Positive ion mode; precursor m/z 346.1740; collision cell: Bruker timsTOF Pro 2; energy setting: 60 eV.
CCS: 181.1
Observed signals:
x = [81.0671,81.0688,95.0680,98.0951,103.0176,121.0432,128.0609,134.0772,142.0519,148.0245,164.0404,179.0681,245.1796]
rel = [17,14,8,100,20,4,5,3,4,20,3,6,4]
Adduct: [M+Na]+
Formula: C16H25N3O4
Smiles: COC1(c2nc(C3(NC(C)=O)CCCCC3)no2)CCOCC1
Name: N-{1-[5-(4-methoxyoxan-4-yl)-1,2,4-oxadiazol-3-yl]cyclohexyl}acetamide
